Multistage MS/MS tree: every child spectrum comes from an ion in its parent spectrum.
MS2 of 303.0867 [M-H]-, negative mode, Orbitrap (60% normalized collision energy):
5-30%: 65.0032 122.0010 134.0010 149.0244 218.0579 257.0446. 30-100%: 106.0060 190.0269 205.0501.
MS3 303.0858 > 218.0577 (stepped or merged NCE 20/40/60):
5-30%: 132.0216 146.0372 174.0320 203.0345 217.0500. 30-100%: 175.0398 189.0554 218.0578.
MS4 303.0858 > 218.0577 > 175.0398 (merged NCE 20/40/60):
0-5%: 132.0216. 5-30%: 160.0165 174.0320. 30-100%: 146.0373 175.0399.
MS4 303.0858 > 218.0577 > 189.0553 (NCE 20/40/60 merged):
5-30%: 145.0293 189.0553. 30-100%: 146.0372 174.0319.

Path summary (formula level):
C16H15O6- -(C4H5O2)-> C12H10O4- -(C2H3O)-> C10H7O3-
C16H15O6- -(C4H5O2)-> C12H10O4- -(CHO)-> C11H9O3-
formula: C16H16O6
smiles: COC1=CC(=O)CC(C)C12Oc1cc(OC)cc(O)c1C2=O
